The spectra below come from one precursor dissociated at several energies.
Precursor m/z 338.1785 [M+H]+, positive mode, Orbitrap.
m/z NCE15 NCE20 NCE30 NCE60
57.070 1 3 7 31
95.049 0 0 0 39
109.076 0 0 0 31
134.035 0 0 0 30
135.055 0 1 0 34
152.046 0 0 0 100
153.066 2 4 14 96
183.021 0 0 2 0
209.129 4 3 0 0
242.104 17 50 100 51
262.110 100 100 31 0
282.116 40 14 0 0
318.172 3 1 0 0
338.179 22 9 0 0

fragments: 282.116 C12H14F2N5O+, 262.110 C12H13FN5O+, 242.104 C12H12N5O+, 135.055 C7H7N2O+, 134.035 C6H4N3O+, 109.076 C6H9N2+, 57.070 C4H9+
formula: C16H21F2N5O
smiles: c1c(C(=O)Nc2c(C(F)F)n[nH]c2C)nn(C(C)(C)C)c1C1CC1
